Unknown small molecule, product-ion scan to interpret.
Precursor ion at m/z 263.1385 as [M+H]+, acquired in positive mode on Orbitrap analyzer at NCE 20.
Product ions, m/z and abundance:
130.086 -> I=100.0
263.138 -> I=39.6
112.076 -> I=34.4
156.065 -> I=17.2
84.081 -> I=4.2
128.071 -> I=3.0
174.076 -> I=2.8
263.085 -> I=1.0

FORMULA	C14H18N2O3
GROUPS	carboxylic acid, urea, benzene ring, piperidine
SMILES	Cc1cccc(NC(=O)N2CCC(C(=O)O)CC2)c1
